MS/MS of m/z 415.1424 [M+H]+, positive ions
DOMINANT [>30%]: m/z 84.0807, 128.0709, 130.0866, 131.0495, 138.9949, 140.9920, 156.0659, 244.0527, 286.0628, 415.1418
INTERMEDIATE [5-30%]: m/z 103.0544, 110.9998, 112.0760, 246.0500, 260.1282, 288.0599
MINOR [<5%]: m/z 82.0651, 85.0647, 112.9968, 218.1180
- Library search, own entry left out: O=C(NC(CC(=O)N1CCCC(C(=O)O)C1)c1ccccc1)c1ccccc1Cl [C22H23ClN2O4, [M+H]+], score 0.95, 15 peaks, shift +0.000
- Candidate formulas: C22H23ClN2O4 (+1.2 ppm), C17H19N8O3P (+8.1 ppm), C12H27ClN8O2S2 (-8.6 ppm), C15H28FN2O6PS (-9.3 ppm); 193 CHNOPSFCl formulas within 10 ppm
- Elemental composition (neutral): C22H23ClN2O4
- Formula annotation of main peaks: 286.0628 C16H13ClNO2+; 156.0659 C7H10NO3+; 138.9949 C7H4ClO+; 131.0495 C9H7O+; 128.0709 C6H10NO2+
- From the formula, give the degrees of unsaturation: 12
- Assigned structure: CC1(C(=O)O)CCN(C(=O)CC(NC(=O)c2ccccc2Cl)c2ccccc2)C1
- Instrument: Bruker timsTOF Pro 2
- CE: stepped 20/40/60 eV
- CCS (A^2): 200.5
